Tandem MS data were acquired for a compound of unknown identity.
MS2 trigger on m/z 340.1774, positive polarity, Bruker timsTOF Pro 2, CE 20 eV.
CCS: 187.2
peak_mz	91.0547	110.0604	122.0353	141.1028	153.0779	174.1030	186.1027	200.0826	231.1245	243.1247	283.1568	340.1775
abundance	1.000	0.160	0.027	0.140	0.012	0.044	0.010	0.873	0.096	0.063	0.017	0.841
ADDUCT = [M+H]+
NEUTRAL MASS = 339.1695
PRECURSOR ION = C18H22N5O2+
FRAGMENTS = 231.1245 C12H15N4O+, 200.0826 C11H10N3O+, 141.1028 C7H13N2O+, 110.0604 C6H8NO+, 91.0547 C7H7+
DIAGNOSTIC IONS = 91.0547 = benzyl/tropylium
FORMULA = C18H21N5O2
RDBE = 11
GROUPS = urea, benzene ring, pyrazole
SMILES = Cc1noc(C)c1CN(C)C(=O)Nc1cnn(Cc2ccccc2)c1
NAME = 1-(1-benzyl-1H-pyrazol-4-yl)-3-[(3,5-dimethyl-1,2-oxazol-4-yl)methyl]-3-methylurea
